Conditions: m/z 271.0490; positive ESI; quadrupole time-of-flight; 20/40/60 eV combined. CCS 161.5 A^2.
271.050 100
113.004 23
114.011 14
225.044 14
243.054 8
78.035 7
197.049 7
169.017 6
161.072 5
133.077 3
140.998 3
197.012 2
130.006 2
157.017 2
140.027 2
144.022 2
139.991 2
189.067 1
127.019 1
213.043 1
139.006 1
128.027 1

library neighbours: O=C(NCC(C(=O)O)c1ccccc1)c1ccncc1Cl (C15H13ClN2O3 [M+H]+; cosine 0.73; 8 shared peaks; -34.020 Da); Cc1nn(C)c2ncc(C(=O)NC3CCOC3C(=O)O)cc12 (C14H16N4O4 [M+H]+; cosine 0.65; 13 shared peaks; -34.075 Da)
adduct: [M+H]+
formula: C11H11ClN2O4
fragments: 243.054 C10H12ClN2O3+; 225.044 C10H10ClN2O2+; 197.049 C9H10ClN2O+; 114.011 C5H5ClN+; 78.035 C5H4N+
neutral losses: CO (carbon monoxide) to 243.054, CH2O2 (formic acid (or H2O + CO)) to 225.044
groups: carboxylic acid; amide; pyridine; aryl chloride
smiles: O=C(NC1CCOC1C(=O)O)c1ccncc1Cl
name: rac-(2R,3S)-3-(3-chloropyridine-4-amido)oxolane-2-carboxylic acid
